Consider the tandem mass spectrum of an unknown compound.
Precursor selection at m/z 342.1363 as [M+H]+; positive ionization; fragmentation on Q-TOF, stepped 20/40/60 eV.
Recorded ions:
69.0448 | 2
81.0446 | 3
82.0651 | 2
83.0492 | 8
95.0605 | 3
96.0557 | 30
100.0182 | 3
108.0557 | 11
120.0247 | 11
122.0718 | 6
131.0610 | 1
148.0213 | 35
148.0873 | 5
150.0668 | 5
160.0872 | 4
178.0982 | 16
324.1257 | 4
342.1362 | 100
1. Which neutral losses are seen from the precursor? H2O (water) to 324.1257
2. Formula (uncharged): C17H16FN5O2
3. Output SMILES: N#Cc1cc(C(=O)NC2CCOCC2Nc2ccncn2)ccc1F
4. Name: 3-cyano-4-fluoro-N-[(3S,4S)-3-[(pyrimidin-4-yl)amino]oxan-4-yl]benzamide
